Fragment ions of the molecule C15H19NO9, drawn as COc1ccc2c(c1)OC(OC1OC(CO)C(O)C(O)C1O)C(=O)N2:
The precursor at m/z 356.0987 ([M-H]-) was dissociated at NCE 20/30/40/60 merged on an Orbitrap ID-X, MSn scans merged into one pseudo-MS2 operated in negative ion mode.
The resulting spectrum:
41.003 [142] 41.998 [35] 59.013 [39] 94.030 [34] 105.022 [110] 122.025 [999] 123.032 [876] 133.017 [119] 138.056 [874] 148.040 [167] 149.012 [36] 150.020 [90] 166.051 [316] 179.022 [151] 194.045 [585] 356.096 [79]
